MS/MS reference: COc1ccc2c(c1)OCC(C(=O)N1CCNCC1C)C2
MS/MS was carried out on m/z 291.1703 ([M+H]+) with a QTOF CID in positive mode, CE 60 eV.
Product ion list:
strong (>30%): 137.0606 103.0548 135.0811 105.0702 77.0392 79.0553 109.0653
medium (5-30%): 91.0547 101.1077 120.0578 163.0756 94.0414 84.0812 107.0500 147.0448 131.0496 121.0655 119.0498 148.0529 115.0550
Ion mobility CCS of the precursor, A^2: 167.7
